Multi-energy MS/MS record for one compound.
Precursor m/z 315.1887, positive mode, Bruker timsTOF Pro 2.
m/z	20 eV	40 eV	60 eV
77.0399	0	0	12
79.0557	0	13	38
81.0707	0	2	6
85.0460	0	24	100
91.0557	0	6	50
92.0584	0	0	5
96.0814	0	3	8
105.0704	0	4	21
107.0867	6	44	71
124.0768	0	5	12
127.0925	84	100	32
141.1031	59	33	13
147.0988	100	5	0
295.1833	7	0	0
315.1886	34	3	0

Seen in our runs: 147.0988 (C8H13F2+) tops the low-energy scan, 85.0460 (C5H6F+) tops the high-energy scan.
1. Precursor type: [M+H]+
2. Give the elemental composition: C16H24F2N2O2
3. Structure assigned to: (4aR,7aS)-1-(1-ethyl-4,4-difluorocyclohexanecarbonyl)-octahydro-1H-pyrrolo[3,4-b]pyridin-5-one
4. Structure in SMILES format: CCC1(C(=O)N2CCCC3C(=O)NCC32)CCC(F)(F)CC1
